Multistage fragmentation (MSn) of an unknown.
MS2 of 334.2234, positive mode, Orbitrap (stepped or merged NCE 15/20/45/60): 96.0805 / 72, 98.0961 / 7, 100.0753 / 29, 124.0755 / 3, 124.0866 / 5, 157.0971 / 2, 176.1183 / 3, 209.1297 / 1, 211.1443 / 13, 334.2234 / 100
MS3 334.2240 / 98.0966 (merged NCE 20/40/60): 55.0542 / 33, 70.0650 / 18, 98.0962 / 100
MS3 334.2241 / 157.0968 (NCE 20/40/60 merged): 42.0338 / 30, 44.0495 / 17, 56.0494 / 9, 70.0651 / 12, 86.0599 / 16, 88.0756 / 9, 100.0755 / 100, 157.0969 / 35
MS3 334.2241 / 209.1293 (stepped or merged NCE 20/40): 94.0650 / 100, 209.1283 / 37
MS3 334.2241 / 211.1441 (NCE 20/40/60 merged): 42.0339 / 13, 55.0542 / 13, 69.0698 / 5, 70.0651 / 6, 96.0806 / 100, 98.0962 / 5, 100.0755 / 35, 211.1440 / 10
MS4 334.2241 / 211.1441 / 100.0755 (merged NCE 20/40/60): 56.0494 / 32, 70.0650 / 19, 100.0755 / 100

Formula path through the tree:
C17H28N5O2+, minus C11H16N4O2 gives C6H12N+
C17H28N5O2+, minus C10H15N3 gives C7H13N2O2+
C17H28N5O2+, minus C6H11N3 gives C11H17N2O2+
C17H28N5O2+, minus C6H9N3 gives C11H19N2O2+, minus C6H9NO gives C5H10NO+
1. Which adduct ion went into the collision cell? [M+H]+
2. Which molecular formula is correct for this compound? C17H27N5O2
3. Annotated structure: N1(C(=O)CN2CCC(N(C)c3cc(C)ncn3)CC2)CCOCC1
